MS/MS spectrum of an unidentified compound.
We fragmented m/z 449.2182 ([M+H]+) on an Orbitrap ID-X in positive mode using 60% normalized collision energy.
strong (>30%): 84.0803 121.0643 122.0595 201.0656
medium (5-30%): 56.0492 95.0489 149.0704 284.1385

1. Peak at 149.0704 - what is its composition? C8H9N2O+
2. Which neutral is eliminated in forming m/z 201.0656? C14H20N2O2
3. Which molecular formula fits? C25H28N4O4
4. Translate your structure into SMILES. COc1ccc(-n2nc(N3CCCC(C(=O)NCc4cccc(OC)c4)C3)ccc2=O)cc1
5. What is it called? 1-[1-(4-METHOXYPHENYL)-6-OXO-1,6-DIHYDROPYRIDAZIN-3-YL]-N-[(3-METHOXYPHENYL)METHYL]PIPERIDINE-3-CARBOXAMIDE
